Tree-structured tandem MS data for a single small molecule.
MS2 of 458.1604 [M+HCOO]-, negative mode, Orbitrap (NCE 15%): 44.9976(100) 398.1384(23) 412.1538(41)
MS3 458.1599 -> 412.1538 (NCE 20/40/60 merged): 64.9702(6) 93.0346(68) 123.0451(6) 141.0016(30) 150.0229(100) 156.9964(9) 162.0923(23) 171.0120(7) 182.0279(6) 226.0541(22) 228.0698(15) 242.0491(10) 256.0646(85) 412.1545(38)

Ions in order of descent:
C19H28N3O8S- -(CH2O2)-> C18H26N3O6S-
Chemical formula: C18H27N3O6S. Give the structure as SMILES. COc1ccc(S(=O)(=O)N2CCOCC2)cc1C(=O)NCCN1CCOCC1.
